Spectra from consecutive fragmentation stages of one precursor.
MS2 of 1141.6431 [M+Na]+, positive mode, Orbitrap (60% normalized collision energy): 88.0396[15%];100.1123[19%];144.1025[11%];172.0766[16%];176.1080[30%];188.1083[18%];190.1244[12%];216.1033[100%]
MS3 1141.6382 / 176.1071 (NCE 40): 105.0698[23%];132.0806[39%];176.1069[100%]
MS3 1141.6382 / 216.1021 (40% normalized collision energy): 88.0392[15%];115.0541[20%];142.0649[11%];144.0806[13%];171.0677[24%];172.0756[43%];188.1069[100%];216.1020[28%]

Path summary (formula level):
C60H90N6NaO14+, minus C49H76N5NaO13 gives C11H14NO+
{"formula": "C60H90N6O14", "smiles": "CC(C)CC1C(=O)OC(Cc2ccc(N3CCOCC3)cc2)C(=O)N(C)C(CC(C)C)C(=O)OC(C)C(=O)N(C)C(CC(C)C)C(=O)OC(Cc2ccc(N3CCOCC3)cc2)C(=O)N(C)C(CC(C)C)C(=O)OC(C)C(=O)N1C", "name": "Emodepside"}
